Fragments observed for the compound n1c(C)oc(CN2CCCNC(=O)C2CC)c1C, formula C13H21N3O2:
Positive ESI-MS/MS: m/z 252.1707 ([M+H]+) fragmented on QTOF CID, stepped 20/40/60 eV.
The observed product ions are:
**LARGE (over 30%)** 127.1236 / 110.0608
**MEDIUM (5 to 30%)** 84.0816 / 98.0608 / 155.1185 / 72.0817 / 70.0661 / 98.0974
**SMALL (up to 5%)** 115.1235 / 252.1717
CCS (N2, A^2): 158.3
